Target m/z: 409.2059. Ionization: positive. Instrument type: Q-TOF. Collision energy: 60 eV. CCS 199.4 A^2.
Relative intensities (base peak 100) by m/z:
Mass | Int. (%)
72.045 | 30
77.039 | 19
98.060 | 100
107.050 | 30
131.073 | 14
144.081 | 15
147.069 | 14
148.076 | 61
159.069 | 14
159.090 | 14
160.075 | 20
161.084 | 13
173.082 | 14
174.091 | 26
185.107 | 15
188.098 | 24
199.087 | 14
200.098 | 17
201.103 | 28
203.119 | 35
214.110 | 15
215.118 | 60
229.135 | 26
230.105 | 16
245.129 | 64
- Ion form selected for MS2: [M+H]+
- Neutral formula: C20H26F2N4O3
- What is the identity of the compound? N-(2,2-difluoroethyl)-2-{3-[1-(3-methoxyphenyl)-3,5-dimethyl-1H-pyrazol-4-yl]morpholin-4-yl}acetamide
- Structure, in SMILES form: COc1cccc(-n2nc(C)c(C3COCCN3CC(=O)NCC(F)F)c2C)c1
